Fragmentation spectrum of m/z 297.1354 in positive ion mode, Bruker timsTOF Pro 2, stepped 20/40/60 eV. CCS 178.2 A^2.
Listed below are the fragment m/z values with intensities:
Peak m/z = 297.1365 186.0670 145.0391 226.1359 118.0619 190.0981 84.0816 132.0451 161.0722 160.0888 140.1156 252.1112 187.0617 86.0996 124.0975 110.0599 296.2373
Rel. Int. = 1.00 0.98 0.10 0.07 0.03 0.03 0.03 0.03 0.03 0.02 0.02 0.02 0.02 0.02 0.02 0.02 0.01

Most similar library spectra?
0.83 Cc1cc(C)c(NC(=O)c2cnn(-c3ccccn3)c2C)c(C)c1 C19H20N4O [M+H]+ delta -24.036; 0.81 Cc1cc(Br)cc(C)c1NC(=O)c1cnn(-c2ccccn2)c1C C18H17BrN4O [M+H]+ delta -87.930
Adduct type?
[M+H-CH3OH]+
Molecular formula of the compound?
C17H20N4O3
Key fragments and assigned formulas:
226.1359 C14H16N3+, 186.0670 C10H8N3O+
For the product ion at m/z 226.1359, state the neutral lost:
C2HNO2
Which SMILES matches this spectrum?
COC(=O)NC1(C(=O)Nc2ccc(-c3ncc[nH]3)cc2)CCCC1
